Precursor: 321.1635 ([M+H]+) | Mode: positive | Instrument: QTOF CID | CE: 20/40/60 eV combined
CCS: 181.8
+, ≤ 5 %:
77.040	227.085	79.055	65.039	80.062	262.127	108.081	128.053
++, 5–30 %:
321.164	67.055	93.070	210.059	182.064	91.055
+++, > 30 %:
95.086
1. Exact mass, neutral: 320.1558
2. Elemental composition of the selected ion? C17H25N2O2S+
3. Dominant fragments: 95.086 C7H11+; 93.070 C7H9+; 67.055 C5H7+
4. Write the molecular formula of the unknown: C17H24N2O2S
5. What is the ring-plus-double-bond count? 7
6. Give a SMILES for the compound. O=C(CSCc1noc2c1CCCC2)NC(C1CC1)C1CC1
